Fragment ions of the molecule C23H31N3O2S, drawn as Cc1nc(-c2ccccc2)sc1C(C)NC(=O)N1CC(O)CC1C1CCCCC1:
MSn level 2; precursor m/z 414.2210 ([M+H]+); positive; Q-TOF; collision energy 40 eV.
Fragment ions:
-----
m/z = 245.0750 intensity = 100 label = C13H13N2OS+
m/z = 202.0690 intensity = 12 label = C12H12NS+
m/z = 176.0534 intensity = 8 label = C10H10NS+
m/z = 247.0720 intensity = 6
m/z = 414.2210 intensity = 5 label = C23H32N3O2S+
m/z = 135.1174 intensity = 3 label = C10H15+
m/z = 170.1547 intensity = 3 label = C10H20NO+
-----
CCS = 208.4
